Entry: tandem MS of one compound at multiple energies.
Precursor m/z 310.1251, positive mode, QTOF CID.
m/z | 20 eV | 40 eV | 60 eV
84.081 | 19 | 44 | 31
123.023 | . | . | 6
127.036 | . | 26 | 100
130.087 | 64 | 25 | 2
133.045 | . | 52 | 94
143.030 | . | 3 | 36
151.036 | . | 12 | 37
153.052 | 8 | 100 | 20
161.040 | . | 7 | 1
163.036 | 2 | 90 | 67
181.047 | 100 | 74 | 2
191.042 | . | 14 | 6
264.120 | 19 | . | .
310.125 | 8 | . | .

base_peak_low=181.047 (C10H7F2O+); base_peak_high=127.036 (C7H5F2+)
{"adduct": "[M+H]+", "formula": "C16H17F2NO3", "smiles": "O=C(O)C1CCCCN1C(=O)C1CC1c1ccc(F)cc1F"}
